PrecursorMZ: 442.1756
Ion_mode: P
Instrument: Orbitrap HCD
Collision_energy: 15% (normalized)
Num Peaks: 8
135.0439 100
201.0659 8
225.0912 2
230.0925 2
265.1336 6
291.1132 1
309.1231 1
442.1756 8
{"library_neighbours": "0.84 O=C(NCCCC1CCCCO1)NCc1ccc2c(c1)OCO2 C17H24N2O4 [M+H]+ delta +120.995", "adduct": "[M+H]+", "candidate_formulas": "C26H23N3O4 (-1.2 ppm), C14H31F3N3O5PS (+2.1 ppm), C19H34ClFNO3PS (+3.1 ppm); 94 CHNOPSFCl formulas within 5 ppm", "formula": "C26H23N3O4", "precursor_ion": "C26H24N3O4+", "diagnostic_ions": "135.0439 = methylenedioxybenzyl or methoxybenzoyl", "smiles": "O=C(NCc1ccc2c(c1)OCO2)c1cn(Cc2ccccc2)nc1OCc1ccccc1"}
